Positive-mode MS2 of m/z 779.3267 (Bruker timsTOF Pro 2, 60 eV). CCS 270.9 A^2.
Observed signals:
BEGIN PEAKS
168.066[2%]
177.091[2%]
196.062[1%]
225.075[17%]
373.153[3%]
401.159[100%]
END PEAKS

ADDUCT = [2M+Na]+
FORMULA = C21H22N4O3
GROUPS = amide; benzene ring
SMILES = CCOc1ccc2c(c1)C(NC(=O)c1cn(-c3ccc(C)cc3)nn1)CCO2
